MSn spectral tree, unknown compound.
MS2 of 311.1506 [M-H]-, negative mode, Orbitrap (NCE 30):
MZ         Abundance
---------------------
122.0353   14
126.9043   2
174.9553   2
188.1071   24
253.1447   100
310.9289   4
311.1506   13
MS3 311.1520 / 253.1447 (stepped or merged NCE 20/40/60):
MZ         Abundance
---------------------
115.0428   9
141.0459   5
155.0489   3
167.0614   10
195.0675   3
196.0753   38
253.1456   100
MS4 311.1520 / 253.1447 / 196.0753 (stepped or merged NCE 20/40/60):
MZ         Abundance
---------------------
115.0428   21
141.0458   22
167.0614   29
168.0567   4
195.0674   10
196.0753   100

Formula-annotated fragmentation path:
C17H19N4O2-, minus C2H2O2 gives C15H17N4-
{"formula": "C17H20N4O2", "smiles": "c1cn(CC(C)C)c2cccc(OCC(=O)Nc3ccn[nH]3)c12"}
